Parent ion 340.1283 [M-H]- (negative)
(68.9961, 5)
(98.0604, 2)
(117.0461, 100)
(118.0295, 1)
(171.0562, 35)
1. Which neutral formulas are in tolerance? C16H18F3N3O2 (+1.4 ppm), C19H20FN3S (-1.8 ppm), C15H29Cl2NOS (+2.6 ppm), C10H23N5O6S (-3.9 ppm); 58 CHNOPSFCl formulas within 10 ppm
2. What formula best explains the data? C16H18F3N3O2
3. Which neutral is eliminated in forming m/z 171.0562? C6H10F3NO
4. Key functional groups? amide; alcohol; tertiary amine; nitrile; benzene ring; pyrrolidine; trifluoromethyl
5. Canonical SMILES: N#Cc1ccc(NC(=O)CCN2CCCC2C(O)C(F)(F)F)cc1
6. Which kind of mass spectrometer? Bruker timsTOF Pro 2
7. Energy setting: 40 eV
8. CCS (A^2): 173.7
